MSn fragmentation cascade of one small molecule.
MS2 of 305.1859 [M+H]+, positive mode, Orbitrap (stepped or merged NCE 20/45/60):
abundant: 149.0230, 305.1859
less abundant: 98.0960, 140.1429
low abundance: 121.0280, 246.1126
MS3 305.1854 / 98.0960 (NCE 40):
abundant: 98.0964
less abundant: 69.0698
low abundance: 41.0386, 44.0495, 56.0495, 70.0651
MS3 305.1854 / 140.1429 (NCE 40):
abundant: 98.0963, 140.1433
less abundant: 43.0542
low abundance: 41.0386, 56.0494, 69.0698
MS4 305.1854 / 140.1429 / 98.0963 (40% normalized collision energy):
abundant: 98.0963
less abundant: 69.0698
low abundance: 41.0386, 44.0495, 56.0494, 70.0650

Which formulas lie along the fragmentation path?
C17H25N2O3+, minus C11H13NO3 gives C6H12N+
C17H25N2O3+, minus C8H7NO3 gives C9H18N+, minus C3H6 gives C6H12N+
What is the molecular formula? C17H24N2O3
In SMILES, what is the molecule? N1(C(C)C)CCC(CNC(=O)c2ccc3c(c2)OCO3)CC1
